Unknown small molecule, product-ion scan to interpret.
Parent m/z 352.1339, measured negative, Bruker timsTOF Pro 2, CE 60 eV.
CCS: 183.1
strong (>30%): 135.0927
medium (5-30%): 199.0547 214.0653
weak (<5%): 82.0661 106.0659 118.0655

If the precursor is [M-H]-, then M = 352.1339 + 1.0073 = 353.1412 Da.
Elemental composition C16H23N3O4S (+0.7 ppm, RDBE 7), picked from 64 formulas within 10 ppm.
Subformula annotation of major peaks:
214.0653 C8H12N3O2S-, loss of C8H10O2
199.0547 C8H11N2O2S-, loss of C8H11NO2
135.0927 C8H11N2-, loss of C8H11NO4S
118.0655 C8H8N-, loss of C8H14N2O4S
106.0659 C7H8N-, loss of C9H14N2O4S
Which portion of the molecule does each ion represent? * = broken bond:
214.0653 *N(*)S(=O)(=O)c1c2c(nn1C)CCCC2
199.0547 *S(=O)(=O)c1c2c(nn1C)CCCC2
135.0927 *c1c2c(nn1C)CCCC2
106.0659 *C1CN(*)CC1C1CC1
Pretty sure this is Cn1nc2c(c1S(=O)(=O)N1CC(C(=O)O)C(C3CC3)C1)CCCC2 - formula checks out as C16H23N3O4S.
